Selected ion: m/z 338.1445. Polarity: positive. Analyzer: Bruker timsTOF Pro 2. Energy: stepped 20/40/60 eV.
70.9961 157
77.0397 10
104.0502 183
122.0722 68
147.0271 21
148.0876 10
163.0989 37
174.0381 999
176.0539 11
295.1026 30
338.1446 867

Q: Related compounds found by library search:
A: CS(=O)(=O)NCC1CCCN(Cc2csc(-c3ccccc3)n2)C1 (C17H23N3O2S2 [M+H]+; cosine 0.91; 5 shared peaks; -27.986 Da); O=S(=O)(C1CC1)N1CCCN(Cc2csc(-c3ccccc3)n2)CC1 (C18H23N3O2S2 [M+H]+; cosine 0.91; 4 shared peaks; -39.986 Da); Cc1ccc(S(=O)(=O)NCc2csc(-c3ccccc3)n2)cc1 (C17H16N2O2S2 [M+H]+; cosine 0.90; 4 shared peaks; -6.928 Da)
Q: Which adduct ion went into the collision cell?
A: [M+H]+
Q: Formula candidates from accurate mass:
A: C14H22ClF2N3O2 (+1.1 ppm), C18H19N5S (+3.3 ppm), C17H23NO4S (+7.3 ppm); 48 CHNOPSFCl formulas within 10 ppm
Q: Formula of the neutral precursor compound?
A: C18H19N5S
Q: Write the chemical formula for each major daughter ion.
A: 174.0381 C10H8NS+, 163.0989 C8H11N4+, 122.0722 C6H8N3+
Q: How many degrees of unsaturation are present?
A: 12
Q: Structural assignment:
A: c1ccc(-c2nc(CN3CCN(c4cnccn4)CC3)cs2)cc1
